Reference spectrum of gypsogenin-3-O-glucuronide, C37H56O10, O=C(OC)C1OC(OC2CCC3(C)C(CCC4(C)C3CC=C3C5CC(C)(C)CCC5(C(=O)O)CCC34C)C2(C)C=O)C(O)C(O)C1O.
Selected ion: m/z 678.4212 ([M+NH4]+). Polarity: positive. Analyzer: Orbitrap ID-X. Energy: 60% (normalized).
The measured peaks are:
DOMINANT, >30%: m/z 155.0336 [C7H7O4+] 95.0123 [C5H3O2+] 85.0280 [C4H5O2+] 113.0228 [C5H5O3+]
